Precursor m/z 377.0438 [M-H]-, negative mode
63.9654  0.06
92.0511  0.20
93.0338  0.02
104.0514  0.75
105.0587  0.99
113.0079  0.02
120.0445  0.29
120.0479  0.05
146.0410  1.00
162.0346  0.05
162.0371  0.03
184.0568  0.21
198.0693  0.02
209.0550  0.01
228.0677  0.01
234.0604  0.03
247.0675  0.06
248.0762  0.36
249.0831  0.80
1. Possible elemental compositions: C17H15FN2O3S2 (+0.7 ppm), C13H14F3N4O2PS (-4.3 ppm), C13H15ClF4O6 (+4.6 ppm), C15H14F4N2OS2 (+7.2 ppm); 192 CHNOPSFCl formulas within 10 ppm
2. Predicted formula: C17H15FN2O3S2
3. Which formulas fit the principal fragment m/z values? 146.0410 C9H5FN-; 105.0587 C7H7N-; 92.0511 C6H6N-
4. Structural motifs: aniline nitrogen; sulfonamide; benzene ring; pyridine; aryl fluoride
5. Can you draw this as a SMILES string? CS(=O)Cc1cccc(NS(=O)(=O)c2ccc(F)c3ncccc23)c1
6. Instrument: Bruker timsTOF Pro 2
7. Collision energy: 60 eV
8. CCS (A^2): 181.0
